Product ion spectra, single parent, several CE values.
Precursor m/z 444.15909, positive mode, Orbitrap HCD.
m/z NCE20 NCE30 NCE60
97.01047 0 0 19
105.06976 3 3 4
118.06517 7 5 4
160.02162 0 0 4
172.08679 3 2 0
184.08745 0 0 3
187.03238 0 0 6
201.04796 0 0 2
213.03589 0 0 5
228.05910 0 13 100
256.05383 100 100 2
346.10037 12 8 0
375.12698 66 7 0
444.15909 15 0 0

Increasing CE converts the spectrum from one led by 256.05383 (C13H10N3OS+) to one led by 228.05910 (C12H10N3S+).
- Ion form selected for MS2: [M+H]+
- Assign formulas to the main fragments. 375.12698 C21H19N4OS+, 346.10037 C20H16N3OS+, 256.05383 C13H10N3OS+, 228.05910 C12H10N3S+
- Which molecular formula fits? C23H21N7OS
- 2D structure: Cc1nn(C)c2nc(-c3cccs3)cc(C(=O)NCc3ccccc3Cn3cncn3)c12
